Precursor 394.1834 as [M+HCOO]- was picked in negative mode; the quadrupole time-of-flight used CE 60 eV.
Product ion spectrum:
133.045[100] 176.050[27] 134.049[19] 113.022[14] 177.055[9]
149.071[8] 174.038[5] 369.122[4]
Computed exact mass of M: 349.1853. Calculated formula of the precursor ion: C21H26F2NO4-. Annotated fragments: 133.045 C9H6F-, 113.022 C6H3F2-. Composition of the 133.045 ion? C9H6F-. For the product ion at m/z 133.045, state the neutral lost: C12H20FNO4. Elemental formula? C20H25F2NO2. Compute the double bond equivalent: 8. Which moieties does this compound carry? amide; benzene ring; aryl fluoride. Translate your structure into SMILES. O=C(NC1CCOC2(CCCCC2)C1)C1CC1c1ccc(F)cc1F.
